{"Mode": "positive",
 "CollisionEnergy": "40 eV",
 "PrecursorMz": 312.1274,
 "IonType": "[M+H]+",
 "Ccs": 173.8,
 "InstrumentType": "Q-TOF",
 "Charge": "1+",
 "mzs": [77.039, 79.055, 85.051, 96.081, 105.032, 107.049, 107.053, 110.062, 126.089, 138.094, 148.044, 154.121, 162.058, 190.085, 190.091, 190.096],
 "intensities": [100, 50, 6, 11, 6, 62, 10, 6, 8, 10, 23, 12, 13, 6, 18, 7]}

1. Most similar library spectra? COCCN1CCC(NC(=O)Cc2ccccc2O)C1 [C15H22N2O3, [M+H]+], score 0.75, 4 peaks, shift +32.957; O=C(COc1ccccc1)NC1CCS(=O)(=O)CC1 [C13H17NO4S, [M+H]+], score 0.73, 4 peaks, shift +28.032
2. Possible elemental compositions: C17H23Cl2N (-2.0 ppm), C15H21NO4S (+3.2 ppm), C8H18FN7O3S (+8.2 ppm); 33 CHNOPSFCl formulas within 10 ppm
3. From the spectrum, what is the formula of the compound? C15H21NO4S
4. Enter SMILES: c1ccccc1OCC(=O)N(CCC)C1CCS(=O)(=O)C1
